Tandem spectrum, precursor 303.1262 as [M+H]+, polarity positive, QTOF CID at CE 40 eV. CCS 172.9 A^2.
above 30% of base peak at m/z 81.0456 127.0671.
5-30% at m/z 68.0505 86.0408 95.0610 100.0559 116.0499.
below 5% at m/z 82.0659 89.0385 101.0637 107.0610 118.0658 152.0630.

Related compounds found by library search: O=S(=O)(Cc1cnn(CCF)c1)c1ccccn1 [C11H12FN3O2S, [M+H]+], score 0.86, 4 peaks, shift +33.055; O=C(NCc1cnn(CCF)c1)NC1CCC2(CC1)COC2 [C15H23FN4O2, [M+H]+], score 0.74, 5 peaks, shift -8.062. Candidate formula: C15H15FN4O2. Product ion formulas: 127.0671 C6H8FN2+. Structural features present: benzene ring, pyrazole. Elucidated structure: Cc1ccccc1-c1noc(=O)n1Cc1cnn(CCF)c1.
